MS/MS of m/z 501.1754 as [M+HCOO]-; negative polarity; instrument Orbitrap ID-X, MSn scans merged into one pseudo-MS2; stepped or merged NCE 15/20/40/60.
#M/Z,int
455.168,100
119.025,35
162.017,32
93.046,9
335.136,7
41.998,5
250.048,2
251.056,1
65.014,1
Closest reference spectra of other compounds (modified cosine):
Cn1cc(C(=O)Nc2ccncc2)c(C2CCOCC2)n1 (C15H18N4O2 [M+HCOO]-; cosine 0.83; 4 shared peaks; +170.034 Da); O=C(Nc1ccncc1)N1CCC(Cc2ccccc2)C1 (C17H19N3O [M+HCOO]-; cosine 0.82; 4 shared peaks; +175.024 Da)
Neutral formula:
C24H23F3N4O2
What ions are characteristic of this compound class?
41.998 = cyanate
Give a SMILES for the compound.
O=C(Nc1cccnc1)N1CCC(Cc2cccc(Oc3ccc(C(F)(F)F)cn3)c2)CC1
